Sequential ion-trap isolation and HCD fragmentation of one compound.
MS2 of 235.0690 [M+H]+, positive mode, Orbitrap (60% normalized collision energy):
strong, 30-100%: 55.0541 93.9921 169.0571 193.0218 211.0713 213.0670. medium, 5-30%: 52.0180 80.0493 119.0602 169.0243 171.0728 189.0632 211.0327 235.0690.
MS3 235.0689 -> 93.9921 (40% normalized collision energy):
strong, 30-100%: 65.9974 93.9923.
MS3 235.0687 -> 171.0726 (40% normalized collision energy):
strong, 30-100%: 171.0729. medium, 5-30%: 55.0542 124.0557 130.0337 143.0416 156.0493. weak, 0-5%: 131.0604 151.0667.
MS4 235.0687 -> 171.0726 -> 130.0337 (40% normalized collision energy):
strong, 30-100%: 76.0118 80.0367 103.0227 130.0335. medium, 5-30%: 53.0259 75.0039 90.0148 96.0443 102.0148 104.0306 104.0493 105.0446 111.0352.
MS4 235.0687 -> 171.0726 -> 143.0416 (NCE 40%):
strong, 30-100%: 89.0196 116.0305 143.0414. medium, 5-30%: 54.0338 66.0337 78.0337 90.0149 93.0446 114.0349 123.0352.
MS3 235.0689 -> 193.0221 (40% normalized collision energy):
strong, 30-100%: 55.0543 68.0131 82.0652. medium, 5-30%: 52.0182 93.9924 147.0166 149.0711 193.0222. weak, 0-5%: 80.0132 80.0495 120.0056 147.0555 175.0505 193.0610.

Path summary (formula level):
C9H10F3N2O2+ -(C5H10F3N)-> C4NO2+
C9H10F3N2O2+ -(CHFO2)-> C8H9F2N2+ -(C3H5)-> C5H4F2N2+
C9H10F3N2O2+ -(CHFO2)-> C8H9F2N2+ -(C2H4)-> C6H5F2N2+
C9H10F3N2O2+ -(C3H6)-> C6H4F3N2O2+
1. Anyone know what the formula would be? C9H9F3N2O2
2. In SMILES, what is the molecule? O=C(O)c1c(C(F)(F)F)nc2n1CCCC2
